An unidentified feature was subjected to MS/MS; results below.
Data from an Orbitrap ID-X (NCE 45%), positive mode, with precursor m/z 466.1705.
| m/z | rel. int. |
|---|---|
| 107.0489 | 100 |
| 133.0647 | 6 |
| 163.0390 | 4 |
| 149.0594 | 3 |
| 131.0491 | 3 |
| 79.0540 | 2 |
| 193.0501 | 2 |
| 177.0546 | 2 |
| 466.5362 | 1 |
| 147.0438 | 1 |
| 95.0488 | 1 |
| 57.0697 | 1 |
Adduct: [M+NH4]+
Formula: C22H24O10
Smiles: O=C(C=Cc1ccc(O)c(O)c1)OCc1ccccc1OC1OC(CO)C(O)C(O)C1O
Name: populoside
